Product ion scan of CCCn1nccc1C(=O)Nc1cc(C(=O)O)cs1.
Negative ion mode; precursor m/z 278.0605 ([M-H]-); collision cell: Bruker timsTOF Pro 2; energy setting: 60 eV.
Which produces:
m/z	67.031	80.981	81.976	82.067	91.031	119.050	134.037	176.084	200.082
relative abundance	70	100	12	63	4	3	3	3	3
label	C3H3N2-	C4HS-	-	-	C5H3N2-	-	C6H4N3O-	-	-
CCS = 162.3
